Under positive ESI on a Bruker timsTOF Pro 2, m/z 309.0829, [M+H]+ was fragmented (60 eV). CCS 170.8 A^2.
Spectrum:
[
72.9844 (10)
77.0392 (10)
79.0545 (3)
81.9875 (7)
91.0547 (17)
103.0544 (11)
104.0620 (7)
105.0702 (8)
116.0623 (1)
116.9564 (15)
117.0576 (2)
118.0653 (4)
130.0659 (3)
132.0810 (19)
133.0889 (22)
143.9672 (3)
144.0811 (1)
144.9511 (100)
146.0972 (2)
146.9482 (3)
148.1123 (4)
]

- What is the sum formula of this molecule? C15H17ClN2OS
- What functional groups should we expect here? amide; tertiary amine; benzene ring; thiophene; aryl chloride
- 2D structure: CN(C)CC(NC(=O)c1sccc1Cl)c1ccccc1
